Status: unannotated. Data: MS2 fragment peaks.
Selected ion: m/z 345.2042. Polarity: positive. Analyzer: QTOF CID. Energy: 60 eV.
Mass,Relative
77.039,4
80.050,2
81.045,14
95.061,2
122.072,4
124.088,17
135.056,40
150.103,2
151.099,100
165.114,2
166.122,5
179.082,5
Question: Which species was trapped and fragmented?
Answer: [M+H]+
Question: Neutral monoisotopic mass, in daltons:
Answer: 344.1961
Question: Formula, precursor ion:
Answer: C17H25N6O2+
Question: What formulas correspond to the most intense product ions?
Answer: 151.099 C7H11N4+, 135.056 C7H7N2O+, 124.088 C6H10N3+
Question: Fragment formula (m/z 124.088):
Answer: C6H10N3+
Question: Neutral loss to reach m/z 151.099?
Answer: C10H14N2O2
Question: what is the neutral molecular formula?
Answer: C17H24N6O2
Question: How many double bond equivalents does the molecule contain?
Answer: 9
Question: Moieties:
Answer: amide; aniline nitrogen; pyrazole; pyrimidine
Question: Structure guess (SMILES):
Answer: C1c2c(C(=O)N(C)Cc3ccnc(N(C)C)n3)n[nH]c2C(C)OC1C
